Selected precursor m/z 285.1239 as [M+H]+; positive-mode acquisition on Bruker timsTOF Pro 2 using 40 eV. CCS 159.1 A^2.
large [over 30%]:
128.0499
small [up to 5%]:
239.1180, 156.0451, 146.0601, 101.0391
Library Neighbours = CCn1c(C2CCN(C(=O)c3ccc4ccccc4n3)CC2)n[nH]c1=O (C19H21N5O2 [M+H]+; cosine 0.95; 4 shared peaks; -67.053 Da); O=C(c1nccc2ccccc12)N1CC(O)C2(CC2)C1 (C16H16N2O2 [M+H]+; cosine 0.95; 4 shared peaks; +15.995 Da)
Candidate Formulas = C16H16N2O3 (+1.9 ppm), C14H21O4P (-3.9 ppm), C8H21ClN6OS (-7.0 ppm), C9H13FN8O2 (+7.3 ppm), C13H20N2O3S (-10.0 ppm); 32 CHNOPSFCl formulas within 10 ppm
Formula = C16H16N2O3
Fragments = 128.0499 C9H6N+
Groups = carboxylic acid; amide; benzene ring; pyridine; piperidine
Smiles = c1cnc(C(=O)N2CCC(C(=O)O)CC2)c2ccccc12
